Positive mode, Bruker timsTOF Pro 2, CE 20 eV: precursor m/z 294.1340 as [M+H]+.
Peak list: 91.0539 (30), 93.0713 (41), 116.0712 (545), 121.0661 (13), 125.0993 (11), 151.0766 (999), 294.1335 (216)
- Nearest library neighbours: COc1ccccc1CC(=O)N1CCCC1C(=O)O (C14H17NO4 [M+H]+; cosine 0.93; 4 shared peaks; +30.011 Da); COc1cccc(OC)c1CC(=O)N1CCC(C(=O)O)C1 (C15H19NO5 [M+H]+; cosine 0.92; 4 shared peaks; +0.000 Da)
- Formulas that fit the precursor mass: C11H15F4N5 (+1.2 ppm), C15H19NO5 (+1.4 ppm), C12H20FNO6 (-2.5 ppm), C8H17ClFN9 (-4.2 ppm), C15H20ClN3O (-9.4 ppm); 22 CHNOPSFCl formulas within 10 ppm
- Formula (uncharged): C15H19NO5
- Fragment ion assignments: 151.0766 C9H11O2+, 116.0712 C5H10NO2+, 93.0713 C7H9+
- Output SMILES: COc1cccc(OC)c1CC(=O)N1CCCC1C(=O)O
